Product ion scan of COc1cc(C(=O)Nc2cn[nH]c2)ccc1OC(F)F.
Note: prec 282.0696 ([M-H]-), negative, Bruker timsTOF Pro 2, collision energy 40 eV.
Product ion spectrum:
strong (>30%): 108.021 158.019
medium (5-30%): 90.012 110.017 117.022 [C7H3NO-] 118.007 138.012 162.018 [C8H4NO3-] 173.040 213.024 216.042 [C10H6N3O3-] 217.049 [C10H7N3O3-]
weak (<5%): 143.037 163.026 [C8H5NO3-] 163.030 173.045 188.033 216.038 216.046
Collision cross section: 163.0
